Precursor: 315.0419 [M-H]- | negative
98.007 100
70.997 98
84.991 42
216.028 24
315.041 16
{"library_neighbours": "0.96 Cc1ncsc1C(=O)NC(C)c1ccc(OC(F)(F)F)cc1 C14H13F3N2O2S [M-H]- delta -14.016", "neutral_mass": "316.0493", "formula": "C13H11F3N2O2S", "precursor_ion": "C13H10F3N2O2S-", "fragments": "216.028 C9H5F3NO2-; 98.007 C4H4NS-; 84.991 CF3O-", "name": "4-methyl-N-{[2-(trifluoromethoxy)phenyl]methyl}-1,3-thiazole-5-carboxamide", "smiles": "Cc1ncsc1C(=O)NCc1ccccc1OC(F)(F)F", "instrument": "Bruker timsTOF Pro 2", "collision_energy": "20/40/60 eV combined", "ccs": "167.3"}
